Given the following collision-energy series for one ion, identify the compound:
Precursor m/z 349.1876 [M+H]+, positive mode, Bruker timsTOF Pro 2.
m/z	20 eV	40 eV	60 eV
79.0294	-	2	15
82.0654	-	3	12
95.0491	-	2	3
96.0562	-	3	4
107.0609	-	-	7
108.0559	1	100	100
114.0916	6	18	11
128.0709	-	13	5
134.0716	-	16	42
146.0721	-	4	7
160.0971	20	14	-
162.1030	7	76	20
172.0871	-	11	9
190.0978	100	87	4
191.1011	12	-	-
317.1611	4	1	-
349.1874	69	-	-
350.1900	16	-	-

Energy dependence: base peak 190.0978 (C10H12N3O+) at low CE -> 108.0559 (C5H6N3+) at high CE.
Formula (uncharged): C17H24N4O4. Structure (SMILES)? O=C(O)C1(COC)CCCN1C(=O)C1CCN(c2cnccn2)CC1. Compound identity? 2-(methoxymethyl)-1-[1-(pyrazin-2-yl)piperidine-4-carbonyl]pyrrolidine-2-carboxylic acid.
